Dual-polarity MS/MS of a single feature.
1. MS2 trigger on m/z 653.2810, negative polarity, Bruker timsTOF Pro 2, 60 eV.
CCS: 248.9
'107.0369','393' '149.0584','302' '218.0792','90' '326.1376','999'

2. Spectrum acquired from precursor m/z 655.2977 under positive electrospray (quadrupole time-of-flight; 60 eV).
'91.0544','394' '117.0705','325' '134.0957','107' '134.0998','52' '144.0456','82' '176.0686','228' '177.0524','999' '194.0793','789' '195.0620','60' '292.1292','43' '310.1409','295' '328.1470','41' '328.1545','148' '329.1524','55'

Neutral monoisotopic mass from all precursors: 327.1441 from 653.2810 as [2M-H]-, 327.1452 from 655.2977 as [2M+H]+.
formula: C15H17N7O2
fragments: from the [2M-H]- precursor, 326.1376 C15H16N7O2-; 218.0792 C8H8N7O-; 149.0584 C5H5N6-; 107.0369 C4H3N4-
smiles: Cc1nc(C(=O)NC(CO)Cc2ccccc2)nn1-c1nnc[nH]1
name: N-(1-hydroxy-3-phenylpropan-2-yl)-5-methyl-1-(4H-1,2,4-triazol-3-yl)-1H-1,2,4-triazole-3-carboxamide
